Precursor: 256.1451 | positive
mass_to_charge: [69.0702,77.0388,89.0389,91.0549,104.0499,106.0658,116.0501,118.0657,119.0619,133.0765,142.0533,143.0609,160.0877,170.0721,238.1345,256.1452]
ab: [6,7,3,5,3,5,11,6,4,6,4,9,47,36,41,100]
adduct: [M+H]+
formula: C15H17N3O
precursor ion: C15H18N3O+
fragments: 238.1345 C15H16N3+; 170.0721 C10H8N3+; 160.0877 C9H10N3+
diagnostic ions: 77.0388 = phenyl
rdbe: 9
groups: amide; benzene ring; pyrazole
smiles: O=C(Nc1ccn(-c2ccccc2)n1)C1CCCC1
name: N-(1-phenyl-1H-pyrazol-3-yl)cyclopentanecarboxamide
instrument: Bruker timsTOF Pro 2
collision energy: 20/40/60 eV combined
ccs: 163.5
